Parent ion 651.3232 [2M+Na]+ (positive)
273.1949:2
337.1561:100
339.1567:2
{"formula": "C15H26N2O3S", "groups": "amide; sulfonamide", "smiles": "N1(CC(=O)NCCC)C2CC3CCC2(CS1(=O)=O)C3(C)C", "instrument": "Bruker timsTOF Pro 2", "collision_energy": "40 eV", "ccs": "253.7"}
